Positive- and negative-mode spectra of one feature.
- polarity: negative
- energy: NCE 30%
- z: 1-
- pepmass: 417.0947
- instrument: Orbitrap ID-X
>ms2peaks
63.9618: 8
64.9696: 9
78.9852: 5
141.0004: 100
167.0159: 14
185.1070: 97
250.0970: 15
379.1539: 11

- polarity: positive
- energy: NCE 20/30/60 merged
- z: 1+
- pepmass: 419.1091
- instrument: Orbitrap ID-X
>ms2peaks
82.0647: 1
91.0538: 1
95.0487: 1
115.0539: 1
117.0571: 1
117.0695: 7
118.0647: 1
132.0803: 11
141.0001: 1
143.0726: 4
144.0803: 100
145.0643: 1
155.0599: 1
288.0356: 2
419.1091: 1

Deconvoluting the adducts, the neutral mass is 418.1020 from 417.0947 as [M-H]-; 418.1018 from 419.1091 as [M+H]+.
formula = C20H22N2O4S2
fragments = from the [M+H]+ precursor, 144.0803 C10H10N+; 143.0726 C10H9N+; 132.0803 C9H10N+
smiles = O=S1(=O)CC(NCCc2c[nH]c3ccccc23)C(S(=O)(=O)c2ccccc2)C1
